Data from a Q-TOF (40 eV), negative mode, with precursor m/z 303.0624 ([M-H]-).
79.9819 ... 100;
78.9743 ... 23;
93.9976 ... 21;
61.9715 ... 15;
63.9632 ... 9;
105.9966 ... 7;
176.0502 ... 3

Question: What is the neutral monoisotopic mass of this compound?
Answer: 304.0693
Question: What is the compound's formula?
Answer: C12H14F2N2O3S
Question: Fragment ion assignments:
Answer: 93.9976 CH4NO2S-; 79.9819 H2NO2S-; 78.9743 HNO2S-
Question: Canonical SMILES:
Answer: c1(C2CC2C(=O)NCCS(N)(=O)=O)cc(F)ccc1F
Question: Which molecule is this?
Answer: 2-(2,5-difluorophenyl)-N-(2-sulfamoylethyl)cyclopropane-1-carboxamide
